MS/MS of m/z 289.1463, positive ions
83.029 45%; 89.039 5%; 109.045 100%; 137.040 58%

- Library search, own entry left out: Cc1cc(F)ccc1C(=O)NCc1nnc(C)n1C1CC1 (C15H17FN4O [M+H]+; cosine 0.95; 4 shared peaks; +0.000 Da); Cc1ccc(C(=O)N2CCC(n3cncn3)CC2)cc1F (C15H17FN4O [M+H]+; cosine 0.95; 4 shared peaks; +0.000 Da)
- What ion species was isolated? [M+H]+
- Molecular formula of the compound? C15H17FN4O
- What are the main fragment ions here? 137.040 C8H6FO+; 109.045 C7H6F+; 89.039 C7H5+
- Are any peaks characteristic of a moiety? 109.045 = fluorobenzyl
- What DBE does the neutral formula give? 9
- Structure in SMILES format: Cc1ccc(C(=O)N2CCCCC2c2nnc[nH]2)c(F)c1
- Instrument: Bruker timsTOF Pro 2
- Collision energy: 60 eV
- CCS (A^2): 163.7
